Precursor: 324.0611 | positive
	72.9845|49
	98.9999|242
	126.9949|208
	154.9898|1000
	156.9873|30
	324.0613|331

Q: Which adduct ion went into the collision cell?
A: [M+H]+
Q: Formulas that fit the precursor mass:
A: C7H19FN3O4PS2 (-0.1 ppm), C13H13ClF3NO3 (+0.7 ppm), C12H13F3NO4P (+1.2 ppm); 85 CHNOPSFCl formulas within 10 ppm
Q: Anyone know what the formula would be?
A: C13H13ClF3NO3
Q: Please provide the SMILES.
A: O=C(c1cc(O)ccc1Cl)N1CCCC(O)(C(F)(F)F)C1
Q: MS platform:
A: Bruker timsTOF Pro 2
Q: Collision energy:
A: stepped 20/40/60 eV
Q: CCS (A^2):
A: 163.4
